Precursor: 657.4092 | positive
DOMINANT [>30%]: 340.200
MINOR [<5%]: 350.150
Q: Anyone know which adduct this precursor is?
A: [2M+Na]+
Q: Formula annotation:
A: C18H27N3O2
Q: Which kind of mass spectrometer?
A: Bruker timsTOF Pro 2
Q: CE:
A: 20 eV
Q: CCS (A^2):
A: 249.2
